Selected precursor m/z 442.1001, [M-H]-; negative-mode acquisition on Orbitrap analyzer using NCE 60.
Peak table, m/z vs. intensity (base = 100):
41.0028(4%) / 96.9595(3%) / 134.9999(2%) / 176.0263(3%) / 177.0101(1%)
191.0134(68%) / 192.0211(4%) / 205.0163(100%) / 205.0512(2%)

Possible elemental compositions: C22H22ClN3O3S (+0.8 ppm), C13H22ClF4N3O7 (-2.0 ppm), C16H23ClN7O2PS (+3.1 ppm); 141 CHNOPSFCl formulas within 5 ppm
Which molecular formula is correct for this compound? C22H22ClN3O3S
Determine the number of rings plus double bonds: 13
Give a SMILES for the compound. O=c1ccc(-c2ccc(Cl)cc2)nn1CCNS(=O)(=O)c1ccc2c(c1)CCCC2
